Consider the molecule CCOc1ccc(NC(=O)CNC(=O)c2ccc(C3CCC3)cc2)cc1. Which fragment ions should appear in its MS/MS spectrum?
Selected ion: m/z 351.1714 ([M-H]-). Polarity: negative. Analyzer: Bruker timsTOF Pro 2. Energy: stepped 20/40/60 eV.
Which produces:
107.0369	66
118.0299	8
134.0246	43
322.1319	4
351.1697	100
CCS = 212.4
